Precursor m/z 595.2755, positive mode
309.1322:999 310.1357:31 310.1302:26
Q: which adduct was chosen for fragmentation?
[2M+Na]+
Candidate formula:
C15H18N4O2
Annotate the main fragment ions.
309.1322 C15H18N4NaO2+
Which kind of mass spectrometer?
Bruker timsTOF Pro 2
Collision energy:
40 eV
Collision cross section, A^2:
244.9
